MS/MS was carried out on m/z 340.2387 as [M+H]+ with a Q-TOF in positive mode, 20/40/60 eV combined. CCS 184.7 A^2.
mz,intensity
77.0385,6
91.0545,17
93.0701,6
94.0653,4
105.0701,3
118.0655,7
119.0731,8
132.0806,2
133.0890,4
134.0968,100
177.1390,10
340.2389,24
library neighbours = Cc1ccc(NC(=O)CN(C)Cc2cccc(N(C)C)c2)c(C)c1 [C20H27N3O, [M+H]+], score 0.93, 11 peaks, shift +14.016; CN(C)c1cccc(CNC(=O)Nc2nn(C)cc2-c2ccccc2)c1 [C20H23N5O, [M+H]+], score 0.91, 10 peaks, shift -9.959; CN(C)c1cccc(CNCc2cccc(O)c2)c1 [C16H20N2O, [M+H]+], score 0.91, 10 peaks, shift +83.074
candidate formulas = C21H29N3O (+1.1 ppm), C11H27F2N9O (+2.2 ppm), C19H34NO2P (-3.8 ppm), C20H34ClNO (-4.3 ppm), C14H26FN9 (+5.6 ppm); 18 CHNOPSFCl formulas within 10 ppm
formula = C21H29N3O
fragments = 177.1390 C11H17N2+; 134.0968 C9H12N+; 91.0545 C7H7+
diagnostic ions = 91.0545 = benzyl/tropylium; 77.0385 = phenyl
smiles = CCc1cccc(C)c1NC(=O)CN(C)Cc1cccc(N(C)C)c1
